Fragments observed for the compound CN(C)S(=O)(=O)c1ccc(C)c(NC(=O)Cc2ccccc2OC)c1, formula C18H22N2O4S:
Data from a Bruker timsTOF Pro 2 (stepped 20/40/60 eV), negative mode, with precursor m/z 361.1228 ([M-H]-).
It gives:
mz,intensity,formula
361.123,100,C18H21N2O4S-
106.043,76,C7H6O-
121.066,16,C8H9O-
329.097,15,C17H17N2O3S-
213.070,13,C9H13N2O2S-
169.020,6,C7H7NO2S-
105.059,5,C7H7N-
131.037,5,C8H5NO-
239.050,4,C10H11N2O3S-
221.084,4,
